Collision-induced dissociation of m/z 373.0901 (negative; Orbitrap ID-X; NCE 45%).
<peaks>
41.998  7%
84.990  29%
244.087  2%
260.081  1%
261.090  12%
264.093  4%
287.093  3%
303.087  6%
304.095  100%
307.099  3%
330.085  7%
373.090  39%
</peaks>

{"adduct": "[M-H]-", "neutral_mass": "374.0991", "candidate_formulas": "C16H21ClFN2O3P (+3.1 ppm), C23H16ClFN2 (-3.3 ppm), C18H13F3N4O2 (-4.5 ppm); 70 CHNOPSFCl formulas within 5 ppm", "formula": "C18H13F3N4O2", "diagnostic_ions": "41.998 = cyanate", "class": "Organoheterocyclic compounds > Diazines > Pyrimidines and pyrimidine derivatives", "smiles": "N(c1ccc(OC(F)(F)F)cc1)c1cc(-c2cccc(C(N)=O)c2)ncn1", "name": "GNF-2"}
